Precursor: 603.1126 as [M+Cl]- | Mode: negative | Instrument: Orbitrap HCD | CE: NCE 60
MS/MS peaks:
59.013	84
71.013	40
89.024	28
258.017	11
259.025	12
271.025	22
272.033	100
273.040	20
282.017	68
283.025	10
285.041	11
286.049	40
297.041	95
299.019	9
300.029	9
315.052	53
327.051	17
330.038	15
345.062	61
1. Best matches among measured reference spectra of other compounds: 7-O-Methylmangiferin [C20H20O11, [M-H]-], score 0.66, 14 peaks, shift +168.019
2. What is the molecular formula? C25H28O15
3. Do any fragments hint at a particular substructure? 59.013 = acetate or sugar cross-ring ion
4. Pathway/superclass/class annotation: Shikimates and Phenylpropanoids / Xanthones / Plant xanthones
5. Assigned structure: C1(c2c(O)cc3oc4cc(O)c(OC)cc4c(=O)c3c2O)OC(CO)C(O)C(O)C1OC1OCC(O)(CO)C1O
6. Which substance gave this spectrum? Polygalaxanthone XI
